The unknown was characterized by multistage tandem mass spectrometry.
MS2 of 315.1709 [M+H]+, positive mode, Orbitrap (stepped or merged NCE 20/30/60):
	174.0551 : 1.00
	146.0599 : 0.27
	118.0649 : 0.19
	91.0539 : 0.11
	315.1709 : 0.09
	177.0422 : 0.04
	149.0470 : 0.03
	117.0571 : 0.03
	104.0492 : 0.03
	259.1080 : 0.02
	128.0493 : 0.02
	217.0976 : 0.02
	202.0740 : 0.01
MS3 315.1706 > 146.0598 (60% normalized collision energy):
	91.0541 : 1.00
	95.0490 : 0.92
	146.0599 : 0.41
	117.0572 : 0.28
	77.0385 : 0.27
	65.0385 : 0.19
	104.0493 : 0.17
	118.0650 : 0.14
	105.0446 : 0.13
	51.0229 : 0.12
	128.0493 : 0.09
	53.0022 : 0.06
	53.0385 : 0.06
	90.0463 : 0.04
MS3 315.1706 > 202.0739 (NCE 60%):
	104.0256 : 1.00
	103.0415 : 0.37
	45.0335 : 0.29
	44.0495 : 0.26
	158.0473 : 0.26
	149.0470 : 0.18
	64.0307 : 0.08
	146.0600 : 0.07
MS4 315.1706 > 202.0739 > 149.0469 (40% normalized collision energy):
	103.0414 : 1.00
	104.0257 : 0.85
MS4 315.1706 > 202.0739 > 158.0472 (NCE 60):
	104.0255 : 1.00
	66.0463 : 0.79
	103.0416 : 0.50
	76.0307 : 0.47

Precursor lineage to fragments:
C18H23N2O3+ -(C9H15NO2)-> C9H8NO+
C18H23N2O3+ -(C7H13O)-> C11H10N2O2+ -(C3H3N)-> C8H7NO2+
C18H23N2O3+ -(C7H13O)-> C11H10N2O2+ -(C2H4O)-> C9H6N2O+
- MolecularFormula: C18H22N2O3
- Suggested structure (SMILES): COc1c(C(=O)N2CCOCC2CC2CC2)[nH]c2ccccc12
